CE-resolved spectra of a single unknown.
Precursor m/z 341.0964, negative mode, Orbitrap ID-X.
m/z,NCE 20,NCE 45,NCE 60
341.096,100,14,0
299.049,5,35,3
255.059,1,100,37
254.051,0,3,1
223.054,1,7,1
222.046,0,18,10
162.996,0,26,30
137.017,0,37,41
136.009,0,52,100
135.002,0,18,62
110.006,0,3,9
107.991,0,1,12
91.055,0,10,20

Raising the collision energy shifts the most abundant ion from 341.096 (C18H17N2O3S-) to 136.009 (C6H4N2S-).
1. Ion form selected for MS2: [M-H]-
2. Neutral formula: C18H18N2O3S
3. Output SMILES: Cc1c(C(=O)OC(C)C)sc(NC(=O)Cc2ccccc2)c1C#N
